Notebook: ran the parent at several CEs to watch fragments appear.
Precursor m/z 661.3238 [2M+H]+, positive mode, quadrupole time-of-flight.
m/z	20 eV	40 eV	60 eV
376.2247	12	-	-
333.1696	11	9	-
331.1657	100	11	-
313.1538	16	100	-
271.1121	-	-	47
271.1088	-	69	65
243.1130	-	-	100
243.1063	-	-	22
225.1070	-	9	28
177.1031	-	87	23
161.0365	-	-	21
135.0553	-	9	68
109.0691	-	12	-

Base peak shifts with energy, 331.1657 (C18H23N2O4+) first, then 243.1130 (C14H15N2O2+) at the top of the ramp.
- Top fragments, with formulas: 331.1657 C18H23N2O4+, 313.1538 C18H21N2O3+, 271.1088 C15H15N2O3+, 243.1130 C14H15N2O2+, 177.1031 C10H13N2O+, 161.0365 C8H5N2O2+, 135.0553 C7H7N2O+
- Composition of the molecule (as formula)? C18H22N2O4
- Enter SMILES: c1cc(C#N)cc(NC(=O)CC2(C(=O)O)CCCC2)c1OC(C)C
